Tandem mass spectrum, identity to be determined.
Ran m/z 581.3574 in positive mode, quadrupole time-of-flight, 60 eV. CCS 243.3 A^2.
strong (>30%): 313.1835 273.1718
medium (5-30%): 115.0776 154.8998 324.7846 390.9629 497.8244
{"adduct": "[2M+H]+", "precursor_ion": "C30H45N8O4+", "fragments": "273.1718 C15H21N4O+", "formula": "C15H22N4O2", "groups": "amide; secondary amine; pyrrolidine; pyrazole", "smiles": "Cn1nc(CNC(=O)C23CNCC2COC3)cc1C1CC1"}
